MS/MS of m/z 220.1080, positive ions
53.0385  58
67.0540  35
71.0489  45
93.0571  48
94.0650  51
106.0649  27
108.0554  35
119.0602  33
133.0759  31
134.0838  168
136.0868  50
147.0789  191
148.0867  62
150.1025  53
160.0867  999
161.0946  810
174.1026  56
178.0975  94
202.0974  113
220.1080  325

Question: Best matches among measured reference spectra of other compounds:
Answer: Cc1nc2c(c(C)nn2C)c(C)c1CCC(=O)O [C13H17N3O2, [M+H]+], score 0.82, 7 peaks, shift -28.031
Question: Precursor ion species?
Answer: [M+H]+
Question: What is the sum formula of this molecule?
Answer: C11H13N3O2
Question: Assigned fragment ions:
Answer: 202.0974 C11H12N3O+, 178.0975 C9H12N3O+, 161.0946 C9H11N3+, 160.0867 C9H10N3+, 147.0789 C8H9N3+
Question: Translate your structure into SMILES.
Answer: Cc1nc2ccnn2c(C)c1CCC(=O)O
Question: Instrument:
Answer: Orbitrap ID-X
Question: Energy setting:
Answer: 45% (normalized)
